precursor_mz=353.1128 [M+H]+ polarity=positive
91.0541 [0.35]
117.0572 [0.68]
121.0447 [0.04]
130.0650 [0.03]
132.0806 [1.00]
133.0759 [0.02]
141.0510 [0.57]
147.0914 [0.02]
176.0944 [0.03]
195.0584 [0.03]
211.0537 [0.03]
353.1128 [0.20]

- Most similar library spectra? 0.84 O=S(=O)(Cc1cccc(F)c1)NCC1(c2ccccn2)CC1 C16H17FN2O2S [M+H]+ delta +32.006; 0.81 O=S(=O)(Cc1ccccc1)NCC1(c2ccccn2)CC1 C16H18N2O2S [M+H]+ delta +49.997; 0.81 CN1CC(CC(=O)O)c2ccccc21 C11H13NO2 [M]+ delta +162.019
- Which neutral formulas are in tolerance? C17H18F2N2O2S (-0.5 ppm), C19H16N2O5 (-1.1 ppm), C25H14F2 (-2.4 ppm), C11H21Cl2F3N4O (+3.0 ppm), C10H15F3N8OS (+3.9 ppm); 49 CHNOPSFCl formulas within 5 ppm
- Proposed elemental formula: C17H18F2N2O2S
- Assign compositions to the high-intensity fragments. 141.0510 C8H7F2+; 132.0806 C9H10N+; 121.0447 C8H6F+; 117.0572 C8H7N+; 91.0541 C7H7+
- Which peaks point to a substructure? 91.0541 = benzyl/tropylium
- 2D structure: O=S(=O)(Cc1ccc(C(F)F)cc1)NCC1(c2ccccn2)CC1
- Instrument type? Orbitrap ID-X
- CE: NCE 20/30/60 merged
